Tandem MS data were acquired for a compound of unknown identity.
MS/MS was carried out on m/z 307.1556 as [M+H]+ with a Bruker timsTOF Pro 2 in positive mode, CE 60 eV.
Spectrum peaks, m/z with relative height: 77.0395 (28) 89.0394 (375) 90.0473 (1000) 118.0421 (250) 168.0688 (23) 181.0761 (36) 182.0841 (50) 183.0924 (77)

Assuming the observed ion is [M+H]+, M is 307.1556 - 1.0073 = 306.1483 Da.
Even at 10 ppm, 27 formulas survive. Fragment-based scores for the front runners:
C18H18N4O +0.9 ppm, 100%
C8H16F2N10O +2.2 ppm, 100%
C15H19FN4O2 -2.9 ppm, 98%
Candidate C18H18N4O preferred (+0.9 ppm, RDBE 12); candidates such as C8H16F2N10O achieve the same coverage only with more heteroatom kinds.
Fragment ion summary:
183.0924 C12H11N2+, loss of C6H8N2O
182.0841 C12H10N2+, loss of C6H9N2O
181.0761 C12H9N2+, loss of C6H10N2O
90.0473 C7H6+, loss of C11H13N4O
89.0394 C7H5+, loss of C11H14N4O
Taken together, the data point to c1(NC(=O)c2ccc(Cn3nc(C)cc3C)cc2)cccnc1 (C18H18N4O).
